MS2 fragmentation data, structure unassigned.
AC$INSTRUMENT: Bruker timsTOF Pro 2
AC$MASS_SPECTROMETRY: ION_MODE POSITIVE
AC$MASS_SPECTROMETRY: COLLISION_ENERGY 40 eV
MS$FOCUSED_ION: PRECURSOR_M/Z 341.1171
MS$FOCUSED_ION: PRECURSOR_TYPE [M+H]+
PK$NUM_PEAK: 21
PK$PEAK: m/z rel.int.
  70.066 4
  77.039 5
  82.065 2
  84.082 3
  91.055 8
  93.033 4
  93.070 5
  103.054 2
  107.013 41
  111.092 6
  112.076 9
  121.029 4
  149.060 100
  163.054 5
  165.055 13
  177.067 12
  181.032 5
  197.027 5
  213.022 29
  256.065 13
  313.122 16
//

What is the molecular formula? C15H20N2O5S
Connectivity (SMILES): CC1(C)C(=O)NCCN1S(=O)(=O)c1ccc2c(c1)OCCCO2
